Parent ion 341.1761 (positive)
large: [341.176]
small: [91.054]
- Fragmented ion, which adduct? [M+H]+
- What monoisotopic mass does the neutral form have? 340.1688
- Anyone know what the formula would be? C22H20N4
- Proposed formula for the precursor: C22H21N4+
- SMILES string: c1ccc(CNc2nc(NCc3ccccc3)c3ccccc3n2)cc1
- Which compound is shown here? DBeQ
- Which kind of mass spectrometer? Orbitrap ID-X
- Energy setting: 20% (normalized)
